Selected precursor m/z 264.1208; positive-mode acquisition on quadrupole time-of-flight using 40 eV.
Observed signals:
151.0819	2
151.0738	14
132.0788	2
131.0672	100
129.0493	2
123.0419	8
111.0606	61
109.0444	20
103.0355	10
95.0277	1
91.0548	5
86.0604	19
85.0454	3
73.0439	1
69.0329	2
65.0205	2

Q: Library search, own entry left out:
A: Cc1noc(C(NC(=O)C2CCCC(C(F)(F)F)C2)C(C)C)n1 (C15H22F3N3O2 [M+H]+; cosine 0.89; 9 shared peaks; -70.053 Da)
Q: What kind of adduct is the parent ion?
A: [M+H-H2O]+
Q: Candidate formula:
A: C12H18F3NO3
Q: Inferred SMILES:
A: CC(CNC(=O)C1CCCCC1C(F)(F)F)C(=O)O
